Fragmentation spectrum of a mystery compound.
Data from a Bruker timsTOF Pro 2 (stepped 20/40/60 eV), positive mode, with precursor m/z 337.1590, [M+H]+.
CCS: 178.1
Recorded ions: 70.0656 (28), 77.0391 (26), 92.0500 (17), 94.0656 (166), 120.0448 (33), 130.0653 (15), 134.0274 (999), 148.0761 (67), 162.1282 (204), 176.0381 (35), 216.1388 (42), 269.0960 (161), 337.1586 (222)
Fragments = 162.1282 C11H16N+, 134.0274 C4H8NO2S+, 94.0656 C6H8N+
Formula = C17H24N2O3S
Rdbe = 7
Groups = amide, sulfonamide, benzene ring
Smiles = O=C(CCN1CCCS1(=O)=O)N(c1ccccc1)C1CCCC1
